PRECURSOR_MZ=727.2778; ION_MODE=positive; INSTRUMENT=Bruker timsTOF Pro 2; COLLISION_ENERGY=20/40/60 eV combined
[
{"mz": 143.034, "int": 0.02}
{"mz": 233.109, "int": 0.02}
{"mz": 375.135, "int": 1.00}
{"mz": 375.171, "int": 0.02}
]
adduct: [2M+Na]+
formula: C18H17FN6O
smiles: n12ccncc1nnc2C1CC(OC)CN1Cc1cc(F)ccc1C#N
